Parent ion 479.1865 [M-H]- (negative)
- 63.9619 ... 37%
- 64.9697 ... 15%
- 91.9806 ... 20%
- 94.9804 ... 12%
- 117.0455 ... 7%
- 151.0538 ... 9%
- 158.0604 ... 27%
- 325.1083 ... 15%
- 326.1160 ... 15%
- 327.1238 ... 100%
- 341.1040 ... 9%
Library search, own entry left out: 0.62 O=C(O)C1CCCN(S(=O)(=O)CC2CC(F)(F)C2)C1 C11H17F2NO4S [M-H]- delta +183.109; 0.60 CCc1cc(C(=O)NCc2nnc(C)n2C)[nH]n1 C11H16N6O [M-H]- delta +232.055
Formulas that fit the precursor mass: C17H22F6N10 (+1.0 ppm), C24H28N6O3S (-1.2 ppm), C15H27F2N10O4P (+3.2 ppm), C21H30Cl2N8O (+3.8 ppm), C22H33N4O4PS (-4.7 ppm); 142 CHNOPSFCl formulas within 5 ppm
Suggest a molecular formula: C24H28N6O3S
Which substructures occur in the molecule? tertiary amine, aniline nitrogen, sulfonamide, benzene ring, indole, pyrimidine
Molecular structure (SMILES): Cc1cc2cc(Oc3ccnc(Nc4cccc(CS(=O)(=O)NCCN(C)C)c4)n3)ccc2[nH]1
Assigned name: Sulfatinib
Instrument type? Orbitrap ID-X
Energy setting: NCE 30
